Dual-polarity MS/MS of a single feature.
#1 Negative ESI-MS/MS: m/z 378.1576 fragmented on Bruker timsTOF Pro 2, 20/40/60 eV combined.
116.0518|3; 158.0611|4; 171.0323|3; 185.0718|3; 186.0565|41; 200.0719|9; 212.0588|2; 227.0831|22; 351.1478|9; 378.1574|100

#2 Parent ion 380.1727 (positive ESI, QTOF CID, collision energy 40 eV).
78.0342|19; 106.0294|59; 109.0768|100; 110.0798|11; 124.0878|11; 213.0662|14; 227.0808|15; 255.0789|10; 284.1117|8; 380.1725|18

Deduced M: 379.1649 from 378.1576 as [M-H]-, 379.1654 from 380.1727 as [M+H]+.
Q: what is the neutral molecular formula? C20H21N5O3. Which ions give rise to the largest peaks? from the [M-H]- precursor, 227.0831 C13H11N2O2-. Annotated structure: Cc1cc(-c2cc(C(=O)Nc3c(C)nn(C)c3C)c3c(C)noc3n2)c(C)o1.
